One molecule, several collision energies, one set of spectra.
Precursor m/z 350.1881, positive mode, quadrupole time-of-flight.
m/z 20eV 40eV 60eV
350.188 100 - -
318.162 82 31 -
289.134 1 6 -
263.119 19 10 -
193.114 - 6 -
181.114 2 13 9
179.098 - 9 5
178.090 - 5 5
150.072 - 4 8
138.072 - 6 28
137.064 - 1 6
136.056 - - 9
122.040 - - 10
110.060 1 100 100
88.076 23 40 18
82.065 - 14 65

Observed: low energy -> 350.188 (C18H25FN3O3+) base peak; high energy -> 110.060 (C6H8NO+) base peak.
Precursor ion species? [M+H]+. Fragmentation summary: 318.162 C17H21FN3O2+; 263.119 C14H16FN2O2+; 181.114 C10H14FN2+; 138.072 C8H9FN+; 122.040 C7H5FN+; 110.060 C6H8NO+; 88.076 C4H10NO+; 82.065 C5H8N+. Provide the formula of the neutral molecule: C18H24FN3O3. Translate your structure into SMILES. COCCN1CC(C(=O)N2CCN(c3ccc(F)cc3)CC2)CC1=O.
